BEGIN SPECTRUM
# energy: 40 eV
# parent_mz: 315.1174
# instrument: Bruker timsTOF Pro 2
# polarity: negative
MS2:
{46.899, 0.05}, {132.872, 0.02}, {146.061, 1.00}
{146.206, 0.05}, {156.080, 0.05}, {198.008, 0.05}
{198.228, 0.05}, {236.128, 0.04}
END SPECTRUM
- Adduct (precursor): [M-H]-
- Neutral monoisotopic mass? 316.1245
- Formulas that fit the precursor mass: C11H19F3N2O5 (+0.2 ppm), C17H20N2O2S (+0.4 ppm), C9H19ClF2N6O2 (+6.5 ppm); 53 CHNOPSFCl formulas within 10 ppm
- What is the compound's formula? C17H20N2O2S
- Parent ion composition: C17H19N2O2S-
- Label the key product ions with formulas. 146.061 C9H8NO-
- Tentative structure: CC(C)(C)c1ncsc1C(=O)NC1c2ccccc2CC1O
